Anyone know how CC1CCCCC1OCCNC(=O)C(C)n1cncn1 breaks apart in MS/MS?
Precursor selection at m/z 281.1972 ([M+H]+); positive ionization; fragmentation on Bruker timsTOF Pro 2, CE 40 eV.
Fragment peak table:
m/z 70.041 / 23; 88.076 / 91; 96.056 / 100; 97.102 / 31; 98.060 / 33; 116.071 / 33; 142.062 / 45; 167.093 / 97
